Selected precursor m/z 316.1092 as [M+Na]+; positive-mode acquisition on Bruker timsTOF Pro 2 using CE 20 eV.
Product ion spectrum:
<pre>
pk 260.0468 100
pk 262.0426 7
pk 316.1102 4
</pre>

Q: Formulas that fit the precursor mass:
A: C14H19N3O2S (+0.6 ppm), C9H19F4N3OS (+5.1 ppm), C14H16FN3O3 (+8.2 ppm), C7H19F3N5O2P (-9.8 ppm); 28 CHNOPSFCl formulas within 10 ppm
Q: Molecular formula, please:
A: C14H19N3O2S
Q: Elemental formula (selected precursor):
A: C14H19N3NaO2S+
Q: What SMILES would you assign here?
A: CC(C)(C)n1cnnc1S(=O)(=O)CCc1ccccc1
